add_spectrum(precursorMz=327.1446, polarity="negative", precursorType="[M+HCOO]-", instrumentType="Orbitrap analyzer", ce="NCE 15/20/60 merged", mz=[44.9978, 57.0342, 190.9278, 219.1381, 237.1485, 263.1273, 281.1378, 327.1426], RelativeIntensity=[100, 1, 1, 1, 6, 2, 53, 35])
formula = C15H22O5
np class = Terpenoids > Sesquiterpenoids
smiles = CC1(CO)CC2C(O)C3=C(CC(C)(O)C2C1)C(=O)OC3
name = Lactarorufin B
reported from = Lactarius rufus, Lactarius aurantiacus
